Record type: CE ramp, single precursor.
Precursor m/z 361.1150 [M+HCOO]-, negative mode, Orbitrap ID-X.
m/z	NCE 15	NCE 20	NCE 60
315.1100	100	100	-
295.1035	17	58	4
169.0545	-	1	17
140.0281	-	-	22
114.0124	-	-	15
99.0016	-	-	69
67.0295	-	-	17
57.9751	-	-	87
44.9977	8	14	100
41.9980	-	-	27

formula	C13H18F2N4OS
smiles	Cc1nnc(N2CC(NC(=O)C3CCC(F)(F)CC3)C2)s1
